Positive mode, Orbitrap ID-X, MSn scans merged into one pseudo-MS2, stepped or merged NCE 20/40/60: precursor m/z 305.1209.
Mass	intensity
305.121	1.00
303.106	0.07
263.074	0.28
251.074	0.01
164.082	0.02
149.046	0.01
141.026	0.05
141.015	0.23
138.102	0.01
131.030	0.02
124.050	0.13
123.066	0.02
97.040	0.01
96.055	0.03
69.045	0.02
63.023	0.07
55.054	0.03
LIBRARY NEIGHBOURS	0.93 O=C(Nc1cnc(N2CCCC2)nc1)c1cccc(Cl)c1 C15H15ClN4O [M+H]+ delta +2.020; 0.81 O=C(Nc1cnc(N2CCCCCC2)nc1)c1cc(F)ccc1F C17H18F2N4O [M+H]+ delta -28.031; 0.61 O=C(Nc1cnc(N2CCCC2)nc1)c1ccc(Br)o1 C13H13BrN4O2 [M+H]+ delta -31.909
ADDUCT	[M+H]+
FORMULA	C15H14F2N4O
SMILES	C(=O)(Nc1cnc(N2CCCC2)nc1)c1cc(F)cc(F)c1
NAME	3,5-DIFLUORO-N-[2-(PYRROLIDIN-1-YL)PYRIMIDIN-5-YL]BENZAMIDE
